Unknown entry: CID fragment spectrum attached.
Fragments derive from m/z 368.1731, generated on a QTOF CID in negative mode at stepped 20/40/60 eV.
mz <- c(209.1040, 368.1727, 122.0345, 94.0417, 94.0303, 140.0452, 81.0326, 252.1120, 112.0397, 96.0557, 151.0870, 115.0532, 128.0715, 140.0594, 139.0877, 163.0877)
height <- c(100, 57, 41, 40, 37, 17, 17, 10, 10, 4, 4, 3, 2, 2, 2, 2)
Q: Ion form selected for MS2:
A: [M-H]-
Q: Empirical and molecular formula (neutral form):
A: C19H23N5O3
Q: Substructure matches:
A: amide, urea, benzene ring, morpholine, pyrazole
Q: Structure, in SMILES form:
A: C1CN(C(=O)Cn2ccc(NC(=O)NC3Cc4ccccc4C3)n2)CCO1
Q: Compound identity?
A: 1-(2,3-dihydro-1H-inden-2-yl)-3-{1-[2-(morpholin-4-yl)-2-oxoethyl]-1H-pyrazol-3-yl}urea
